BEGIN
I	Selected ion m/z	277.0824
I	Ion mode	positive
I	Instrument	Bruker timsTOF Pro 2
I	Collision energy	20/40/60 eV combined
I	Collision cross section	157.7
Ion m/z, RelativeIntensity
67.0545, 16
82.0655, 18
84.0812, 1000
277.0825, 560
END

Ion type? [M+H]+. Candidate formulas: C13H12N2O5 (+1.8 ppm), C11H14F2N2O2S (+2.6 ppm), C8H13ClF4N4 (-4.9 ppm), C12H13N4O2P (-9.0 ppm), C6H17FN4O3S2 (+9.1 ppm); 39 CHNOPSFCl formulas within 10 ppm. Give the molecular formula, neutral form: C11H14F2N2O2S. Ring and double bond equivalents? 5. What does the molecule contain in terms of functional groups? secondary amine; sulfonamide; benzene ring; piperidine; aryl fluoride. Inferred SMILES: O=S(=O)(NC1CCCNC1)c1cc(F)ccc1F.
